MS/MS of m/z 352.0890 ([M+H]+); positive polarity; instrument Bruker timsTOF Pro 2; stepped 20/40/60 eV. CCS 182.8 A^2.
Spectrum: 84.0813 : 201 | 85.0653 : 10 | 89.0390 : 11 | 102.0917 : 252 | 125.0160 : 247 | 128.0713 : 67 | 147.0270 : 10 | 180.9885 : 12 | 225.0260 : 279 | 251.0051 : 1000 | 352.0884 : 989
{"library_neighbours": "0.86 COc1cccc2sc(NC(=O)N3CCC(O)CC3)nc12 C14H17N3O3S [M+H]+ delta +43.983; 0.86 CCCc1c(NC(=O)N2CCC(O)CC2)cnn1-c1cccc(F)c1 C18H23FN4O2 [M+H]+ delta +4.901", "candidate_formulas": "C11H15F2N5O4S (+1.3 ppm), C20H15FNO2P (-2.1 ppm), C16H18ClN3O2S (+2.6 ppm), C22H10FN3O (+2.7 ppm), C21H18ClNS (-8.9 ppm); 106 CHNOPSFCl formulas within 10 ppm", "formula": "C16H18ClN3O2S", "fragments": "251.0051 C11H8ClN2OS+; 225.0260 C10H10ClN2S+; 102.0917 C5H12NO+", "rdbe": "9", "groups": "alcohol, urea, benzene ring, piperidine, thiazole, aryl chloride", "smiles": "O=C(Nc1ncc(Cc2ccccc2Cl)s1)N1CCCC(O)C1", "name": "N-{5-[(2-chlorophenyl)methyl]-1,3-thiazol-2-yl}-3-hydroxypiperidine-1-carboxamide"}
